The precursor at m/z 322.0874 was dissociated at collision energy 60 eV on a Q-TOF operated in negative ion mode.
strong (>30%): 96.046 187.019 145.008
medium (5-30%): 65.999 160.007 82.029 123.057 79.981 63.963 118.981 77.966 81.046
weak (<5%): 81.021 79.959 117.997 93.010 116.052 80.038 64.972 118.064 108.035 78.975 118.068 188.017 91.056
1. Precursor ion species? [M-H]-
2. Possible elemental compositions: C15H13N7S (-2.0 ppm), C14H17N3O4S (+2.2 ppm), C7H20ClFN5O4P (+6.6 ppm), C10H21Cl2F2N3O2 (-9.9 ppm); 65 CHNOPSFCl formulas within 10 ppm
3. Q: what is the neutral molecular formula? C14H17N3O4S
4. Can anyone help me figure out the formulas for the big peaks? 187.019 C6H7N2O3S-, 145.008 C4H5N2O2S-, 96.046 C5H6NO-
5. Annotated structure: Cc1noc(C)c1S(=O)(=O)NC(Cc1ccccc1)C(N)=O
